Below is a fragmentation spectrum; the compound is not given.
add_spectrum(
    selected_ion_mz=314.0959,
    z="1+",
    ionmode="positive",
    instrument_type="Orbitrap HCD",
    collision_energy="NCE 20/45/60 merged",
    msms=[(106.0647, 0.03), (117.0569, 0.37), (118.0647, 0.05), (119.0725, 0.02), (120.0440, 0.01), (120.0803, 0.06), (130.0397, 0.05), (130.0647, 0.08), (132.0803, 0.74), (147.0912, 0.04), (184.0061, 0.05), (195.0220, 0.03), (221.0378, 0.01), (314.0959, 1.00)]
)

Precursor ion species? [M+H]+. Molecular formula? C16H15N3O2S. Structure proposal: c12ccccc1S(=O)(=O)N=C2N1CCC(c2ccccn2)C1.
